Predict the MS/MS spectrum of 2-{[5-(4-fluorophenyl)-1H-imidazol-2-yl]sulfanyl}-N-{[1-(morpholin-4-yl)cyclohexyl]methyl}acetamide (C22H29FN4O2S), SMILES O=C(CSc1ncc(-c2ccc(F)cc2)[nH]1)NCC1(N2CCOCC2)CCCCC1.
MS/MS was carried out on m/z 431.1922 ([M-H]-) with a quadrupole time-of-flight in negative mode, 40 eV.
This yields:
161.051|2.1
192.016|100.0 C9H5FN2S-
205.025|13.6 C10H6FN2S-
207.040|25.6 C10H8FN2S-
233.019|51.6 C11H6FN2OS-
357.210|5.2
431.194|43.7 C22H28FN4O2S-
CCS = 200.3
